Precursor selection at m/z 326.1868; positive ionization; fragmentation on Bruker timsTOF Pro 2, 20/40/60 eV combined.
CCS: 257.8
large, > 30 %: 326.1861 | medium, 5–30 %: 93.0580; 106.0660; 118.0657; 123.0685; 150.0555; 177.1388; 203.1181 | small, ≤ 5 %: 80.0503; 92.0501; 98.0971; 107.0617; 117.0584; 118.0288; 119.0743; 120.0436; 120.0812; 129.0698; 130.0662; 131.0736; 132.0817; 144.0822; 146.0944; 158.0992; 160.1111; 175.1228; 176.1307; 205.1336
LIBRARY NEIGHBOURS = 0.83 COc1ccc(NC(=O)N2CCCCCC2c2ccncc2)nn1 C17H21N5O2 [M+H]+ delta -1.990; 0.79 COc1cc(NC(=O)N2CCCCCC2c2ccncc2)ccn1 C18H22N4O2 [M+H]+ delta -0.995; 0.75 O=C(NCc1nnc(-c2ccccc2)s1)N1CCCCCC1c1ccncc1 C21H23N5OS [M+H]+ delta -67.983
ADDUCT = [M+H]+
FORMULA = C19H23N3O2
FRAGMENTS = 203.1181 C12H15N2O+, 150.0555 C8H8NO2+, 118.0657 C8H8N+, 106.0660 C7H8N+, 93.0580 C6H7N+
SMILES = c1cnccc1C1CCCCCN1C(=O)Cc1ccc(OC)cn1
